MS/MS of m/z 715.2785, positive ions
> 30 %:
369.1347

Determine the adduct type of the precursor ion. [2M+Na]+
Formula: C17H19FN4O3
Instrument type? Bruker timsTOF Pro 2
Which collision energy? 20 eV
CCS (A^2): 252.7
